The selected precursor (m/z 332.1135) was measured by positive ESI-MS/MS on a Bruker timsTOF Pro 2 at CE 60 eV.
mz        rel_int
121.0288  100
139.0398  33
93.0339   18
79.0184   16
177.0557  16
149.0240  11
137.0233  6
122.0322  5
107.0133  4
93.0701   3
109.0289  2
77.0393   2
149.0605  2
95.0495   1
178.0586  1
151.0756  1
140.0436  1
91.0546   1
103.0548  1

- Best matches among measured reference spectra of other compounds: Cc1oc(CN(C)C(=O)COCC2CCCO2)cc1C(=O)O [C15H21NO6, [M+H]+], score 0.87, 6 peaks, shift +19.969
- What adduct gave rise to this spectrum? [M+H]+
- Candidate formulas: C10H17N7O4S (-0.1 ppm), C10H23ClN3O5P (-0.5 ppm), C17H17NO6 (+1.9 ppm); 59 CHNOPSFCl formulas within 10 ppm
- Which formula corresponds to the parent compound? C17H17NO6
- Are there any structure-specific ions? 77.0393 = phenyl
- Structural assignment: O=C(NCc1cc(C(=O)O)c(C)o1)c1ccc2c(c1)OCCCO2
